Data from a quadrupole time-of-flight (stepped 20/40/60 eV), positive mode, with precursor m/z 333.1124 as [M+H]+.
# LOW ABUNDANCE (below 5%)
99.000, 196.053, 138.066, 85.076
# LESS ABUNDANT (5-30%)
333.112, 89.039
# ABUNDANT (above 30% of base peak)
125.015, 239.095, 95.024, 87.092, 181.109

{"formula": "C16H17ClN4O2", "groups": "amide, benzene ring, piperazine, pyrazole, aryl chloride", "smiles": "c1ccc(Cl)c(CC(=O)N2CCN(C(=O)c3cn[nH]c3)CC2)c1"}
